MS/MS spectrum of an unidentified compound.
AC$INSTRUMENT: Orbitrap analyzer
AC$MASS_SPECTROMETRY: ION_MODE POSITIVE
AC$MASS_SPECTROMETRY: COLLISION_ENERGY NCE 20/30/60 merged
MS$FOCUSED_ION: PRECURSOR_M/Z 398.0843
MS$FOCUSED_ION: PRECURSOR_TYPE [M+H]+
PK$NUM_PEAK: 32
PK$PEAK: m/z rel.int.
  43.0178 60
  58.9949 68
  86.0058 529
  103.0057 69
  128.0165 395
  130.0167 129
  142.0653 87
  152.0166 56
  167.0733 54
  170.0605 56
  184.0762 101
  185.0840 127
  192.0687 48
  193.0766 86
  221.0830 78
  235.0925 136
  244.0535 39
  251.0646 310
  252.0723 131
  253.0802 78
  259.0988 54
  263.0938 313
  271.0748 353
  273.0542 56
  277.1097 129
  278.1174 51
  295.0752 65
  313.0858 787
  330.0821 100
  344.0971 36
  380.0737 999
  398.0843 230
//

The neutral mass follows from [M+H]+ as 398.0843 - 1.0073 = 397.0770 Da.
With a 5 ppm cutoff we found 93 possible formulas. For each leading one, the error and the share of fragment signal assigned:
C14H13F2N7O3S +0.4 ppm, 95%
C16H19N3O5S2 +1.0 ppm, 89%
C19H16ClN5OS +1.5 ppm, 97%
C11H17ClF5N5OS +1.9 ppm, 91%
C18H16N5O2PS +2.0 ppm, 96%
C19H16ClN5OS explains m/z 344.0971 as C19H14N5S+, a fragment for which C18H16N5O2PS has no subformula.
Since C19H16ClN5OS explains more fragment intensity than any rival, it was chosen (+1.5 ppm, RDBE 14).
Annotated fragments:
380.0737 C19H15ClN5S+, loss of water (H2O)
313.0858 C16H14ClN4O+, loss of C3H3NS
271.0748 C14H12ClN4+, loss of C5H5NOS
128.0165 C5H6NOS+, loss of C14H11ClN4
86.0058 C3H4NS+, loss of C16H13ClN4O
Here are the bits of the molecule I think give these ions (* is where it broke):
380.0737 *C(C)(C#Cc1ccc2c(c1)N(c1nc(N)ncc1Cl)CC2)c1nccs1
313.0858 *C(C)(O)C#Cc1ccc2c(c1)N(c1nc(N)ncc1Cl)CC2
271.0748 *C#Cc1ccc2c(c1)N(c1nc(N)ncc1Cl)CC2
128.0165 *C(C)(O)c1nccs1
All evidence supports C19H16ClN5OS with the connectivity CC(O)(C#Cc1ccc2c(c1)N(c1nc(N)ncc1Cl)CC2)c1nccs1.
Classification: Organonitrogen compounds / Amines
